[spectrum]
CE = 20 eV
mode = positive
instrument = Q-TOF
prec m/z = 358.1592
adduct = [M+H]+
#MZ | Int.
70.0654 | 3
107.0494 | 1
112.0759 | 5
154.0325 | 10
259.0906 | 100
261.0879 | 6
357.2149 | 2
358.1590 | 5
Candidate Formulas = C19H23N3O2S (+2.3 ppm), C12H23F3N5O2P (-6.2 ppm), C10H22F2N7O3P (+8.2 ppm), C13H28ClN3O4S (+8.5 ppm); 66 CHNOPSFCl formulas within 10 ppm
Formula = C19H23N3O2S
Rdbe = 10
Smiles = c1cc(CN(C(C)=O)C2CC2)ccc1NC(=O)c1cnc(CCC)s1
